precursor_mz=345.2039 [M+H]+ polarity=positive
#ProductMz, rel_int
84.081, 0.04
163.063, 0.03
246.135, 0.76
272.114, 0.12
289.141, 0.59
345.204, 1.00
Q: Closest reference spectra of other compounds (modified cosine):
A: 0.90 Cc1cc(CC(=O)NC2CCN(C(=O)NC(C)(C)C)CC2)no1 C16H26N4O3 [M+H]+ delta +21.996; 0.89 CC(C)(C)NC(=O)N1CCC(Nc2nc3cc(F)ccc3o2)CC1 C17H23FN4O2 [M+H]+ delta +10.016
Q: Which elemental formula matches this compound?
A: C17H24N6O2
Q: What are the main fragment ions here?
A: 289.141 C13H17N6O2+; 272.114 C13H14N5O2+; 246.135 C12H16N5O+
Q: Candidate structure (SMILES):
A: c1c(C(=O)NC2CCN(C(=O)NC(C)(C)C)CC2)ccc2nncn12
Q: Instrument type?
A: Bruker timsTOF Pro 2
Q: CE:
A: 20 eV
Q: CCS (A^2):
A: 185.3
